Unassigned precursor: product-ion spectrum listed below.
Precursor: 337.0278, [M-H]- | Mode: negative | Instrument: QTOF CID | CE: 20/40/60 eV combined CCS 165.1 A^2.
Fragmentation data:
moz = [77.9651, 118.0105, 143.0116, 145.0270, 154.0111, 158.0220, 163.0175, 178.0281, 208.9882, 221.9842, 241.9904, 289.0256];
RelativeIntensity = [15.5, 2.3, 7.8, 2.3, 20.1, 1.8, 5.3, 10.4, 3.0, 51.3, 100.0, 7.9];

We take [M-H]-, so the intact neutral weighs 337.0278 + 1.0073 = 338.0351 Da.
With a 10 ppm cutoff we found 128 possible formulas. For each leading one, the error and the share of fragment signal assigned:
C11H11N6O3PS -0.1 ppm, 100%
C12H11ClN6O2S -0.6 ppm, 100%
C12H10F4N2O3S +0.7 ppm, 100%
C9H14N4O6S2 -1.2 ppm, 100%
C10H7FN8O3S +1.5 ppm, 100%
Fragment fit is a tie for C12H10F4N2O3S and C9H14N4O6S2. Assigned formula C12H10F4N2O3S (+0.7 ppm, RDBE 7).
Explaining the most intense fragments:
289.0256 C11H8F3N2O2S-, loss of CHFO
241.9904 C7H4F4NO2S-, loss of C5H5NO
221.9842 C7H3F3NO2S-, loss of C5H6FNO
163.0175 C7H3F4-, loss of C5H6N2O3S
143.0116 C7H2F3-, loss of C5H7FN2O3S
77.9651 NO2S-, loss of C12H9F4NO
The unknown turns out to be 2-fluoro-N-[2-(1,2-oxazol-4-yl)ethyl]-5-(trifluoromethyl)benzene-1-sulfonamide; its formula is C12H10F4N2O3S and its SMILES is c1c(C(F)(F)F)ccc(F)c1S(=O)(=O)NCCc1cnoc1.
